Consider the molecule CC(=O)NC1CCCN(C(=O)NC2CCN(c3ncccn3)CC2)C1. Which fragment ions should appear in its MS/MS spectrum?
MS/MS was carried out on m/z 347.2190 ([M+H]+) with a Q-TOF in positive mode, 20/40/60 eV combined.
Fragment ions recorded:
79.0299 2
82.0664 3
84.0821 43
108.0565 24
126.0924 11
127.0877 7
134.0719 19
143.1185 100
160.0872 3
162.1033 28
169.0983 14
205.1089 68
347.2200 16
Collision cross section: 177.0
